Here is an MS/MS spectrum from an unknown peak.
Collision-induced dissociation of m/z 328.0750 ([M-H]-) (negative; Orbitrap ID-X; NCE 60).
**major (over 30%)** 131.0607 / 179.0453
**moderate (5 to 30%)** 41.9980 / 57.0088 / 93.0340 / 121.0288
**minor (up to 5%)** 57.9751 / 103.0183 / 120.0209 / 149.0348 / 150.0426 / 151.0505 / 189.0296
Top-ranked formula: C16H15N3O3S. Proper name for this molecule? 2-(1,3-benzodioxol-5-ylcarbonyl)-N-(3-methylphenyl)hydrazinecarbothioamide. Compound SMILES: Cc1cccc(NC(=S)NNC(=O)c2ccc3c(c2)OCO3)c1.
